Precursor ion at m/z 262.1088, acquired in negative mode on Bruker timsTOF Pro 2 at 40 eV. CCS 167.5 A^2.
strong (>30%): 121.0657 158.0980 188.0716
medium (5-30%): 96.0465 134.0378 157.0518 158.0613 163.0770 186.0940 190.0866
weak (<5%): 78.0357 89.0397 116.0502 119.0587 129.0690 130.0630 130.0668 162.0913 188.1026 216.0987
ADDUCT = [M-H]-
NEUTRAL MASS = 263.1158
PRECURSOR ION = C14H16NO4-
FRAGMENTS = 188.0716 C11H10NO2-, 158.0980 C11H12N-, 121.0657 C8H9O-
FORMULA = C14H17NO4
RDBE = 7
GROUPS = carboxylic acid, amide, methoxy, benzene ring, pyrrolidine
NAME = (2R)-1-[4-(methoxymethyl)benzoyl]pyrrolidine-2-carboxylic acid
SMILES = COCc1ccc(C(=O)N2CCCC2C(=O)O)cc1
